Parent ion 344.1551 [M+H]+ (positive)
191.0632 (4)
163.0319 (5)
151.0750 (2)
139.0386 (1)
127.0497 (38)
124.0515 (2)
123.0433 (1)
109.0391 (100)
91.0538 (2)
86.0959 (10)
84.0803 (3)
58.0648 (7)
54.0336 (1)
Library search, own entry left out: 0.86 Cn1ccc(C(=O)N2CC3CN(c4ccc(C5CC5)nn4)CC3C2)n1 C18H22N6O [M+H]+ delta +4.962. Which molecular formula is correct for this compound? C17H21N5OS. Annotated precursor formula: C17H22N5OS+. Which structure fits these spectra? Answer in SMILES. CN(C)CCCN(C(=O)c1ccn(C)n1)c1nc2ccccc2s1. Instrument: Orbitrap ID-X. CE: 60% (normalized).
